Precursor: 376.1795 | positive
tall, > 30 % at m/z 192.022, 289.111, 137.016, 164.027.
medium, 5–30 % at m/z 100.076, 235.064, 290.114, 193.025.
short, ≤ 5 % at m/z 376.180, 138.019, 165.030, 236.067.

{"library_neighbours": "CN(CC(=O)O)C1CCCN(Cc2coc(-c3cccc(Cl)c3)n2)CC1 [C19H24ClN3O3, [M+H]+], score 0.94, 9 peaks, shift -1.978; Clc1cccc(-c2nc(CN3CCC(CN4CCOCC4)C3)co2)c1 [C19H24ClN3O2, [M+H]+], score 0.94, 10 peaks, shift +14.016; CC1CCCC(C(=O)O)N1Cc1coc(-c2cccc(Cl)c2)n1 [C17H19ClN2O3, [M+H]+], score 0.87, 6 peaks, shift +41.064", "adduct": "[M+H]+", "candidate_formulas": "C15H23F2N5O4 (+1.1 ppm), C18H25N5O2S (-1.8 ppm), C20H26ClN3O2 (+2.3 ppm), C13H29NO11 (-4.9 ppm); 73 CHNOPSFCl formulas within 10 ppm", "formula": "C20H26ClN3O2", "precursor_ion": "C20H27ClN3O2+", "neutral_losses": "C4H9NO (morpholine) to 289.111", "rdbe": "9", "smiles": "Clc1cccc(-c2nc(CN3CCCC(CN4CCOCC4)C3)co2)c1", "instrument": "Bruker timsTOF Pro 2", "collision_energy": "40 eV", "ccs": "185.2"}
